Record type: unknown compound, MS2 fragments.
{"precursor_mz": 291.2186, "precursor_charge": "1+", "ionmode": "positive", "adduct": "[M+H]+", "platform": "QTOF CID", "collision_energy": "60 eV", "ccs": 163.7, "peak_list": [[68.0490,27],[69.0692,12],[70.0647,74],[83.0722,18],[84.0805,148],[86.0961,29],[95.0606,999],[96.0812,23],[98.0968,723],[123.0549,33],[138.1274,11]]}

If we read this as [M+H]+, the neutral should be 291.2186 - 1.0073 = 290.2113 Da.
With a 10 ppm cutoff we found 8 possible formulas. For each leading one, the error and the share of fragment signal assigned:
C13H27FN4O2 -1.7 ppm, 51%
C16H26N4O +2.3 ppm, 100%
C9H23FN10 +7.6 ppm, 98%
Candidates C16H26N4O and C9H23FN10 share identical fragment coverage; final call C16H26N4O (+2.3 ppm, RDBE 6).
Identify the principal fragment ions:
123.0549 C6H7N2O+, loss of C10H20N2
98.0968 C6H12N+, loss of C10H15N3O
95.0606 C5H7N2+, loss of C11H20N2O
84.0805 C5H10N+, loss of C11H17N3O; tetrahydropyridinium (piperidine type)
70.0647 C4H8N+, loss of C12H19N3O; pyrrolinium (proline/pyrrolidine immonium)
Annotation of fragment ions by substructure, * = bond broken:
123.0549 *C(=O)Cc1cnn(C)c1
98.0968 *CN1CCCCC1
95.0606 *Cc1cnn(C)c1
84.0805 *N1CCCCC1
In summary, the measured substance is Cn1cc(CC(=O)N2CCC(CN3CCCCC3)C2)cn1, of composition C16H26N4O.
